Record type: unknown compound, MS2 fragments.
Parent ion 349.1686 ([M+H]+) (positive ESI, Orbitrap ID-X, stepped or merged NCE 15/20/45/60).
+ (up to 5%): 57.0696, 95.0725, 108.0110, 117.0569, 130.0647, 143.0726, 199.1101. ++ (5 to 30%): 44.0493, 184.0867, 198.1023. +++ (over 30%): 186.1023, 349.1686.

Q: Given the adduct [M+H]+, what is the neutral mass? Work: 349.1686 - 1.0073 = 348.1613 Da.
Of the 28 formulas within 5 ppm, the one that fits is C17H24N4O2S (-1.9 ppm, RDBE 8).
MS2 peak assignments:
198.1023 C12H12N3+, loss of C5H13NO2S
186.1023 C11H12N3+, loss of C6H13NO2S
184.0867 C11H10N3+, loss of C6H15NO2S
57.0696 C4H9+, loss of C13H16N4O2S; butyl cation
44.0493 C2H6N+, loss of C15H19N3O2S
Formula C17H24N4O2S - structure CCCCS(=O)(=O)NCCn1nc(-c2ccccn2)cc1C1CC1.
